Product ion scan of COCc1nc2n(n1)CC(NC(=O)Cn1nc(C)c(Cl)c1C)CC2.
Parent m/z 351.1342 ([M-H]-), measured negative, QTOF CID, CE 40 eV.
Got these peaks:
164.083, 100 / 129.023, 32 / 143.039, 32 / 181.110, 21 / 207.089, 17 / 169.018, 10 / 102.013, 9 / 132.057, 8 / 351.131, 4 / 162.068, 4 / 150.066, 3 / 141.025, 3 / 142.042, 3 / 207.095, 3 / 106.040, 2 / 102.021, 2
